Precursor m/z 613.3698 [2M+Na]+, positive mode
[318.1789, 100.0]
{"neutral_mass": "295.1896", "formula": "C15H25N3O3", "fragments": "318.1789 C15H25N3NaO3+", "instrument": "Bruker timsTOF Pro 2", "collision_energy": "20 eV", "ccs": "267.5"}
